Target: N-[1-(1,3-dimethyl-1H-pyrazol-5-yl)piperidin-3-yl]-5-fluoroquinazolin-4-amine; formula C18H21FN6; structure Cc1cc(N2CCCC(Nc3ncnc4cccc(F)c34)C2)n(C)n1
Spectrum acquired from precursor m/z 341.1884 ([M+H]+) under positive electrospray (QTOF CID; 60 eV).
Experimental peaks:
strong (>30%): 122.072 [C6H8N3+] 188.063 [C10H7FN3+] | medium (5-30%): 83.061 [C4H7N2+] 95.061 [C5H7N2+] 109.077 [C6H9N2+] 110.072 [C5H8N3+] 124.088 [C6H10N3+] 147.037 [C8H4FN2+] 150.103 [C8H12N3+] 178.135 [C10H16N3+] 202.078 [C11H9FN3+] 230.109 [C13H13FN3+]
Ion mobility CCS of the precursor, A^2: 179.4
